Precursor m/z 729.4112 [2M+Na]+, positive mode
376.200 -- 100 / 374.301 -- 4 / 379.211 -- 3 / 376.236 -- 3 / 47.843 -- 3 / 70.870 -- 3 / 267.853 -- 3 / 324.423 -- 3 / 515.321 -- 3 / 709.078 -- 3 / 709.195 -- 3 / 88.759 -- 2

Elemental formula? C21H27N3O2
Fragment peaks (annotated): 376.200 C21H27N3NaO2+
What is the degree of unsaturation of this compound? 10
Putative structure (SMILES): CCC(CC)C(=O)N1CC2CCCC2(c2nc(-c3ccccc3)no2)C1
Which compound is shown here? 1-[(3aS,6aS)-3a-(3-phenyl-1,2,4-oxadiazol-5-yl)-octahydrocyclopenta[c]pyrrol-2-yl]-2-ethylbutan-1-one
Which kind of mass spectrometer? Bruker timsTOF Pro 2
Which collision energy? 60 eV
CCS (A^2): 296.9
